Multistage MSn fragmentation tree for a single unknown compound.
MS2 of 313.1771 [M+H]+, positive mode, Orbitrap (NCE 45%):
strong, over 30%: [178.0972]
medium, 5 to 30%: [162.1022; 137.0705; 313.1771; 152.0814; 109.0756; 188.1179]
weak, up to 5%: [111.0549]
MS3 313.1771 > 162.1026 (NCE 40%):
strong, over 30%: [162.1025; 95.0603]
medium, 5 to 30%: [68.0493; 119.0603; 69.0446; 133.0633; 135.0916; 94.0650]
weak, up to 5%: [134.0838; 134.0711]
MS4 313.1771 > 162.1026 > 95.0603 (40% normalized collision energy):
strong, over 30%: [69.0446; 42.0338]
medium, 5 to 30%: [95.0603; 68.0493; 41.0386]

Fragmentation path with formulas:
C16H21N6O+ -(C7H9N3O)-> C9H12N3+
Q: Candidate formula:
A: C16H20N6O
Q: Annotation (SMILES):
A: COc1cc(N2CCN(c3ccnc(C4CC4)n3)CC2)ncn1
